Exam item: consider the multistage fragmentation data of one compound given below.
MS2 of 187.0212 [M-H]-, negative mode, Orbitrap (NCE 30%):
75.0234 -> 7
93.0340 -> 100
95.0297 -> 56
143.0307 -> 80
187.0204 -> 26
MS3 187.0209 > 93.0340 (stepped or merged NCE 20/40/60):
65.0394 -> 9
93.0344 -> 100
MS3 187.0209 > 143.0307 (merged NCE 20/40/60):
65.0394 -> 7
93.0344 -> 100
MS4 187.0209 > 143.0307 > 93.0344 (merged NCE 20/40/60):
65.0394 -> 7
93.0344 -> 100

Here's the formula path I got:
C8H5F2O3- -(C2F2O2)-> C6H5O-
C8H5F2O3- -(CO2)-> C7H5F2O- -(CF2)-> C6H5O-
FORMULA: C8H6F2O3
SMILES: O=C(O)c1cccc(OC(F)F)c1
NAME: 3-(Difluoromethoxy)benzoic acid
